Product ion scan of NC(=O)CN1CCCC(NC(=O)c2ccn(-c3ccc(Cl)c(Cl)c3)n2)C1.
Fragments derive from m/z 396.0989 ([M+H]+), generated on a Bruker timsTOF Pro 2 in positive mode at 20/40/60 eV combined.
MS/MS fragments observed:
[68.0499[2] [C4H6N+]; 80.0498[2] [C5H6N+]; 81.0575[2] [C5H7N+]; 84.0811[5] [C5H10N+]; 87.0556[4] [C3H7N2O+]; 94.0656[2] [C6H8N+]; 96.0815[100] [C6H10N+]; 112.0766[2] [C6H10NO+]; 113.1081[2] [C6H13N2+]; 141.1032[37] [C7H13N2O+]; 176.0143[3]; 238.9780[11] [C10H5Cl2N2O+]; 322.0518[4] [C15H14Cl2N3O+]; 351.0776[16] [C16H17Cl2N4O+]; 396.1000[65] [C17H20Cl2N5O2+]]
Collision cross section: 200.8
